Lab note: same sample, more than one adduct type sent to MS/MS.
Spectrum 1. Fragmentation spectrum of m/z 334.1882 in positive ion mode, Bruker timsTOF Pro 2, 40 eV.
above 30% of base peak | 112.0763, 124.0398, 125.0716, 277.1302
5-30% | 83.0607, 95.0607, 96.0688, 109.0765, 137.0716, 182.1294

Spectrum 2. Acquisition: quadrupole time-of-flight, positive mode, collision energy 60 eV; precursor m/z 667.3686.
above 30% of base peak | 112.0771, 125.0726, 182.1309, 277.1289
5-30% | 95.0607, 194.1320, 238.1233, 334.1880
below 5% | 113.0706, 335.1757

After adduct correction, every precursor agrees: 333.1809 from 334.1882 as [M+H]+, 333.1807 from 667.3686 as [2M+H]+.
{"formula": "C16H23N5O3", "fragments": "from the [M+H]+ precursor, 277.1302 C13H17N4O3+; 125.0716 C6H9N2O+; 124.0398 C6H6NO2+; 112.0763 C6H10NO+; 109.0765 C6H9N2+", "smiles": "C1(c2cncn2C)C(CNC(=O)c2ncoc2CC)OCCN1C", "name": "5-ethyl-N-{[(2S,3S)-4-methyl-3-(1-methyl-1H-imidazol-5-yl)morpholin-2-yl]methyl}-1,3-oxazole-4-carboxamide"}
